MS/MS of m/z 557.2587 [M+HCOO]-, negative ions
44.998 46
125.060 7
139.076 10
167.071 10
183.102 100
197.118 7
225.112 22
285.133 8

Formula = C26H40O10
Precursor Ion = C27H41O12-
Class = Lipids and lipid-like molecules / Saccharolipids
Np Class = Terpenoids; Sesquiterpenoids; Germacrane sesquiterpenoids
Smiles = CC(C)(O)C1CC=C(C(=O)OCC2OC(OC(=O)C3=CCC(C(C)(C)O)CC3)C(O)C(O)C2O)CC1
Name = Cuniloside B
Instrument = Orbitrap ID-X
Collision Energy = stepped or merged NCE 20/30/60
